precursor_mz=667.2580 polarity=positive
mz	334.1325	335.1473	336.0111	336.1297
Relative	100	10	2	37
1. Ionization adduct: [2M+H]+
2. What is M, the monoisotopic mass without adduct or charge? 333.1244
3. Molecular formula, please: C17H20ClN3O2
4. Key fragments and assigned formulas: 334.1325 C17H21ClN3O2+
5. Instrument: Bruker timsTOF Pro 2
6. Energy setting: 20 eV
7. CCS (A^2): 242.8
